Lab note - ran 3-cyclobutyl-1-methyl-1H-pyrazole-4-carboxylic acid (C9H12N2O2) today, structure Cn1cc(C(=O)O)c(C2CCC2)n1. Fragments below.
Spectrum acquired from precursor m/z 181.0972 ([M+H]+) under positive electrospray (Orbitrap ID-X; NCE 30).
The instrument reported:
- 55.054, 7
- 109.076, 7
- 135.055, 34
- 153.066, 100
- 181.097, 23
